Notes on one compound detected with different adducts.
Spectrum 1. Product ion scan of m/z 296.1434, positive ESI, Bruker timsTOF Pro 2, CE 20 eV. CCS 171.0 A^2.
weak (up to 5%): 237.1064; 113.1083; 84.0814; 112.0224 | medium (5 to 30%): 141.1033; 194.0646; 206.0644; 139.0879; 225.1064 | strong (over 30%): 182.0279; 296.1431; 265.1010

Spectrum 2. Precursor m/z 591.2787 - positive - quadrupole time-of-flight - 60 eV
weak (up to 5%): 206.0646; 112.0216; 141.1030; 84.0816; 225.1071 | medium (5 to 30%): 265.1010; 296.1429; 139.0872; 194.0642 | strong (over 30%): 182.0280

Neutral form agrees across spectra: 295.1361 from 296.1434 as [M+H]+; 295.1357 from 591.2787 as [2M+H]+.
Q: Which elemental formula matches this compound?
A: C14H21N3O2S
Q: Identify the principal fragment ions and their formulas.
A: from the [M+H]+ precursor, 265.1010 C13H17N2O2S+, 206.0644 C11H12NOS+, 194.0646 C10H12NOS+, 182.0279 C8H8NO2S+, 141.1033 C7H13N2O+
Q: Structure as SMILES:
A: CNC1CCCN(C(=O)c2ccc(CNC(C)=O)s2)C1
